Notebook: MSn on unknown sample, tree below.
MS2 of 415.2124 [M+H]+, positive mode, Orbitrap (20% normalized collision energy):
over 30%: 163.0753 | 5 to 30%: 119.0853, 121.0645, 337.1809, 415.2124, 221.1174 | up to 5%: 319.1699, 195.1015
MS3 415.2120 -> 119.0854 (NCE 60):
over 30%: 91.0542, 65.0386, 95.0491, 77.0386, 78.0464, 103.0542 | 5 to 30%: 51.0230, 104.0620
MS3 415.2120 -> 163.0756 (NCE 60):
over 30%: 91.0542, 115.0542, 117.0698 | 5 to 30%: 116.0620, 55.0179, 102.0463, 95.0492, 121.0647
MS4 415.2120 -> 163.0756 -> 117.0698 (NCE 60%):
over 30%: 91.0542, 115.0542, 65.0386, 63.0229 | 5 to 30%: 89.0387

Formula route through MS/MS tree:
C24H31O6+ -(C15H20O6)-> C9H11+
C24H31O6+ -(C14H20O4)-> C10H11O2+ -(CH2O2)-> C9H9+
Formula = C24H30O6
Smiles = COC(=O)C1CC2=CC(=O)CCC2(C)C23OC2CC2(C)C(CCC24CCC(=O)O4)C13
Name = Eplerenone
